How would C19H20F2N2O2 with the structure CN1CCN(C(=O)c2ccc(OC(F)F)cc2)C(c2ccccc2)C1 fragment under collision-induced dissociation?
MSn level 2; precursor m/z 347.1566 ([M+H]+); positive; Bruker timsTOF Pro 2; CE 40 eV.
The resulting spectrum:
171.0257,999|214.0681,681|121.0289,253|134.0970,99|228.0835,31|119.0736,20
CCS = 185.7
